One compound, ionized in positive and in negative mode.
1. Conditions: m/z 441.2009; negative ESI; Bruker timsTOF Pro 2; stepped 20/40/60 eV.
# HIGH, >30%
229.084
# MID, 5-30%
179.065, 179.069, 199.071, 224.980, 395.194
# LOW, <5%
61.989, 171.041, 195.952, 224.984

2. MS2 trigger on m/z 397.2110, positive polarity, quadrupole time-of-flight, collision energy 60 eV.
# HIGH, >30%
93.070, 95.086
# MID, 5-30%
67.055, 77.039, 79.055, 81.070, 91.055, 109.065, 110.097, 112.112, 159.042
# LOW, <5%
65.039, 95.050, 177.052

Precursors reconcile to 396.2027 from 441.2009 as [M+HCOO]-; 396.2037 from 397.2110 as [M+H]+.
What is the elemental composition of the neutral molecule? C21H27F3N2O2. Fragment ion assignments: from the [M+H]+ precursor, 95.086 C7H11+, 93.070 C7H9+, 91.055 C7H7+, 81.070 C6H9+, 67.055 C5H7+. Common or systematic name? N-({4-[3-(trifluoromethyl)phenyl]oxan-4-yl}methyl)-6-azaspiro[3.4]octane-6-carboxamide. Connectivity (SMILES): O=C(NCC1(c2cccc(C(F)(F)F)c2)CCOCC1)N1CCC2(CCC2)C1.
